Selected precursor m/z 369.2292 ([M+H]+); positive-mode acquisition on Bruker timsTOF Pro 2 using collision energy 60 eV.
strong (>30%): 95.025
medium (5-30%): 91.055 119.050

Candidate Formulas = C21H28N4O2 (+1.9 ppm), C16H28F4N4O (+5.4 ppm), C14H33N4O5P (+8.3 ppm), C17H24N10 (+9.2 ppm), C21H33FO2S (+9.2 ppm); 41 CHNOPSFCl formulas within 10 ppm
Formula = C21H28N4O2
Groups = amide, benzene ring, piperidine, pyrazole
Smiles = Cc1ccccc1C(=O)NC1CCN(C(=O)c2cnn(C(C)(C)C)c2)CC1
